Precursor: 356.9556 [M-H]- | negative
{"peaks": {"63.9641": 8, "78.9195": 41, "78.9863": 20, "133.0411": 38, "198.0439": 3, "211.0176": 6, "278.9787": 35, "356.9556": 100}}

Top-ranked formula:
C12H11BrN2O4S
Label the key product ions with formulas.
278.9787 C11H8BrN2O2-; 133.0411 C7H5N2O-; 78.9195 Br-
Number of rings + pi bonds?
8
Please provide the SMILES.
c1cccc(NC(=O)c2ccc(Br)o2)c1NS(C)(=O)=O
MS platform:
Bruker timsTOF Pro 2
CE:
stepped 20/40/60 eV
Collision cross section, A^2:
171.5
